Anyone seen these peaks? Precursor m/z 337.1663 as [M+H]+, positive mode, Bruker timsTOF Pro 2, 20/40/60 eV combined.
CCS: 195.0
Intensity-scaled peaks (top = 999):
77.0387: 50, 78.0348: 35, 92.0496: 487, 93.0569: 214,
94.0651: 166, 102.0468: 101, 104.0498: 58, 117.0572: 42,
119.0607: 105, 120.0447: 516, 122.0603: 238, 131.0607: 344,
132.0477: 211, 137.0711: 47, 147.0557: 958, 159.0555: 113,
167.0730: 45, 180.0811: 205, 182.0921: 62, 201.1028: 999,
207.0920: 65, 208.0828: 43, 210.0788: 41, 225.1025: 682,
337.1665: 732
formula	C19H20N4O2
name	6-methyl-N-[phenyl(5-propyl-1,2,4-oxadiazol-3-yl)methyl]pyridine-3-carboxamide
smiles	CCCc1nc(C(NC(=O)c2ccc(C)nc2)c2ccccc2)no1
